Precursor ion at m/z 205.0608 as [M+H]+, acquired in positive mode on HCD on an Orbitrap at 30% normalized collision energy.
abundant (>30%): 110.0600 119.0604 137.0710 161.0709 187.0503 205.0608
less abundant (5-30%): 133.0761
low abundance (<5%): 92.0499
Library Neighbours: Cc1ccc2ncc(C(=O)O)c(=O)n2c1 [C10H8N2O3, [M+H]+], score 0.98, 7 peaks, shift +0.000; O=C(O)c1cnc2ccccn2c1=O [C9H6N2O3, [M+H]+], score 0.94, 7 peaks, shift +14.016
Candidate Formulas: C10H8N2O3 (+0.2 ppm), C7H12ClF3O (+3.2 ppm), C5H9ClN6O (+4.3 ppm); 6 CHNOPSFCl formulas within 5 ppm
Formula: C10H8N2O3
Neutral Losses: H2O (water) to 187.0503; CO2 (carbon dioxide) to 161.0709
Groups: carboxylic acid, pyridine, pyrimidine
Smiles: Cc1ccn2c(=O)c(C(=O)O)cnc2c1
